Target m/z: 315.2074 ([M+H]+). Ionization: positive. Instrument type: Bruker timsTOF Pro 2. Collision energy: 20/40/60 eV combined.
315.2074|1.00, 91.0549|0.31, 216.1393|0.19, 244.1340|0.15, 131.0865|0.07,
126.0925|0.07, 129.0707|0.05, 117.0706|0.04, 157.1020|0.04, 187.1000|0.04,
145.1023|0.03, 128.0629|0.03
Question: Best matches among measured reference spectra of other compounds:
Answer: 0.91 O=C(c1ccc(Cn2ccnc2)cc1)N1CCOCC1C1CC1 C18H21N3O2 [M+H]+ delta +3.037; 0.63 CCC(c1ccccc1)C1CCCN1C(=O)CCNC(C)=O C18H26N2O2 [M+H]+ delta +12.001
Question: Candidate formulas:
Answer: C19H26N2O2 (+2.2 ppm), C14H26F4N2O (+6.4 ppm), C14H24F2N6 (-9.3 ppm), C17H25F3N2 (+10.0 ppm); 18 CHNOPSFCl formulas within 10 ppm
Question: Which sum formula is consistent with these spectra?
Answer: C19H26N2O2
Question: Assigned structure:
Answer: O=C(c1ccc(CN2CCCC2)cc1)N1CCOCC1C1CC1
